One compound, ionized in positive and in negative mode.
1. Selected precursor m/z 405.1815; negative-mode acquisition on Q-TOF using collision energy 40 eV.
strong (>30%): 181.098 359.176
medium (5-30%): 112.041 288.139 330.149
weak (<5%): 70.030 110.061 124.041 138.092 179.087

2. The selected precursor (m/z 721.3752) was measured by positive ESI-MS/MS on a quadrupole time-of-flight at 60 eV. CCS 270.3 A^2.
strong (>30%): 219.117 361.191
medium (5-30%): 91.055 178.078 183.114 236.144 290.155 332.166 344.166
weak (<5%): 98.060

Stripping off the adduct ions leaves 360.1833 from 405.1815 as [M+HCOO]-, 360.1840 from 721.3752 as [2M+H]+.
Formula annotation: C23H24N2O2
Write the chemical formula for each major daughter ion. from the [2M+H]+ precursor, 361.191 C23H25N2O2+, 332.166 C22H22NO2+, 236.144 C17H18N+, 219.117 C17H15+, 178.078 C14H10+
What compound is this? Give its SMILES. O=C1CCC(C(=O)NCC2CC3c4ccccc4C2c2ccccc23)CN1
